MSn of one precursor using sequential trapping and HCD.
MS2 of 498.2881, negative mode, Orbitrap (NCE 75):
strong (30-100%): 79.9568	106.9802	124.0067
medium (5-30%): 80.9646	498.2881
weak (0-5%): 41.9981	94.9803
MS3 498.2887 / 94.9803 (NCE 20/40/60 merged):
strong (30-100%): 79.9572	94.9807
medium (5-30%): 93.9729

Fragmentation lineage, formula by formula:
C26H44NO6S-, minus C25H41NO3 gives CH3O3S-
1. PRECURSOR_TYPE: [M-H]-
2. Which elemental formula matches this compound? C26H45NO6S
3. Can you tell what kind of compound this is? Bile acids, alcohols and derivatives
4. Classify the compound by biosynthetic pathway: Terpenoids; Steroids
5. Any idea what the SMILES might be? CC(CCC(=O)NCCS(=O)(=O)O)C1CCC2C3C(O)CC4CC(O)CCC4(C)C3CCC12C
